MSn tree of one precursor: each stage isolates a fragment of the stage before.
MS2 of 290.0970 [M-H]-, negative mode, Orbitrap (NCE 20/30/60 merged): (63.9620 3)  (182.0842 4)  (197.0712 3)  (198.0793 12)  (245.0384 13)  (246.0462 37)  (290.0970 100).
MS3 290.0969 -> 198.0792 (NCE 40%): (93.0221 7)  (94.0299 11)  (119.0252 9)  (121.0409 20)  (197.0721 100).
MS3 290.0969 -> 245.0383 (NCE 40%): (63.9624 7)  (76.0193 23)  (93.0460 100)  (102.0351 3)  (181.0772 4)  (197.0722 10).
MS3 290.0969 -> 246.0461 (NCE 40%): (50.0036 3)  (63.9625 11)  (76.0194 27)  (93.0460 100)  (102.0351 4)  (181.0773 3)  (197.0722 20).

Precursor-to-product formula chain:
C14H16N3O2S- -(C2H7N)-> C12H9N2O2S-
C14H16N3O2S- -(C2H6N)-> C12H10N2O2S-
Q: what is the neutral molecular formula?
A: C14H17N3O2S
Q: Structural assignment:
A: CN(C)S(=O)(=O)c1ccc(NCc2ccccc2)nc1
